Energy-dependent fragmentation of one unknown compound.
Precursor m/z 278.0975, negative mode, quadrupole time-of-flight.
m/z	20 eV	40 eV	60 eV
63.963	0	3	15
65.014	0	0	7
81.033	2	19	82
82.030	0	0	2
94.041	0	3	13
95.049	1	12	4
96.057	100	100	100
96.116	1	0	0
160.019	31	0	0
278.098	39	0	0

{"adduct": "[M-H]-", "fragments": "160.019 C4H6N3O2S-; 96.057 C4H6N3-; 94.041 C4H4N3-; 63.963 O2S-", "formula": "C13H17N3O2S", "smiles": "CC(CS(=O)(=O)Nc1ccnn1C)c1ccccc1"}
